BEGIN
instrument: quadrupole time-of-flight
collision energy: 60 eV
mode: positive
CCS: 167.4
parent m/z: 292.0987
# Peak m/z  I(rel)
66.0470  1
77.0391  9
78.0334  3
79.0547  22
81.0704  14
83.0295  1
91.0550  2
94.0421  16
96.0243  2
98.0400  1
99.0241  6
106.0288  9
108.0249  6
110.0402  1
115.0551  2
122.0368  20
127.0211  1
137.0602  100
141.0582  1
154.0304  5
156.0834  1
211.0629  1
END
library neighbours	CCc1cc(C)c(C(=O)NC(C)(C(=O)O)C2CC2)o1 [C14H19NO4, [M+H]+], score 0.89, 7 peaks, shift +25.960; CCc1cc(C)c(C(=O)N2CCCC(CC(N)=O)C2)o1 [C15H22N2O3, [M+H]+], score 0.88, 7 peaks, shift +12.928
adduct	[M+H]+
neutral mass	291.0907
candidate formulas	C10H17F4NO2S (-0.6 ppm), C16H10FN5 (-2.1 ppm), C10H18ClN5OS (-2.2 ppm), C15H14FNO4 (+2.5 ppm), C10H20F3NOS2 (-8.3 ppm); 35 CHNOPSFCl formulas within 10 ppm
formula	C15H14FNO4
fragments	154.0304 C7H5FNO2+; 137.0602 C8H9O2+; 122.0368 C7H6O2+; 108.0249 C6H3FN+; 106.0288 C6H4NO+; 81.0704 C6H9+; 79.0547 C6H7+; 77.0391 C6H5+
groups	carboxylic acid, amide, benzene ring, furan, aryl fluoride
name	3-(5-ethyl-3-methylfuran-2-amido)-4-fluorobenzoic acid
smiles	CCc1cc(C)c(C(=O)Nc2cc(C(=O)O)ccc2F)o1
